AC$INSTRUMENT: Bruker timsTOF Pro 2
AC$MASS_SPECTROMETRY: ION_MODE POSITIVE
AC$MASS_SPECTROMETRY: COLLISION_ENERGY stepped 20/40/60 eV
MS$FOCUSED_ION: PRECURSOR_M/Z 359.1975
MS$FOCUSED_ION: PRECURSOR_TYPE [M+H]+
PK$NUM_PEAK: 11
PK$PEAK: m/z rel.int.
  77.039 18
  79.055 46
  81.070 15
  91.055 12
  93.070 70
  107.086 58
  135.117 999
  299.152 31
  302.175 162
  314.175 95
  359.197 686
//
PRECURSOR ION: C20H27N2O4+
FRAGMENTS: 314.175 C19H24NO3+; 302.175 C18H24NO3+; 299.152 C18H21NO3+; 135.117 C10H15+; 107.086 C8H11+; 93.070 C7H9+; 79.055 C6H7+
NEUTRAL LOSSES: CH3NO (formamide (or NH3 + CO)) to 314.175
FORMULA: C20H26N2O4
GROUPS: amide, methoxy, benzene ring
SMILES: COc1ccc(NC(=O)C23CC4CC(CC(C4)C2)C3)cc1OCC(N)=O
